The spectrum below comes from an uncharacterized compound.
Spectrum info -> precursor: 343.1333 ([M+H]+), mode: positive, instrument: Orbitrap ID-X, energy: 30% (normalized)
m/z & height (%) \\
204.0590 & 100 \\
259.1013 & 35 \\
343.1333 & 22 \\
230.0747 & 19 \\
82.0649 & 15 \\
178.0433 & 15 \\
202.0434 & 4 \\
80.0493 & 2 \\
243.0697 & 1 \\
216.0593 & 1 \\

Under [M+H]+, neutral M equals 343.1333 - 1.0073 = 342.1260 Da.
Formula: C16H18N6OS, -0.8 ppm, RDBE 11 (one of 39 candidates at 5 ppm).
How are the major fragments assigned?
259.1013 C13H15N4S+, loss of C3H4N2O
230.0747 C12H12N3S+, loss of C4H7N3O
204.0590 C10H10N3S+, loss of C6H9N3O
202.0434 C10H8N3S+, loss of C6H11N3O
178.0433 C8H8N3S+, loss of C8H11N3O
82.0649 C5H8N+, loss of C11H11N5OS
Substructures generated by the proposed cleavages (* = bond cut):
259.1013 *CN1CCN(c2ccc(-c3cccs3)nn2)CC1
230.0747 *CCN(CC*)c1ccc(-c2cccs2)nn1
178.0433 *N(*)c1ccc(-c2cccs2)nn1
The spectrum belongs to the C16H18N6OS compound Cc1nc(CN2CCN(c3ccc(-c4cccs4)nn3)CC2)no1.
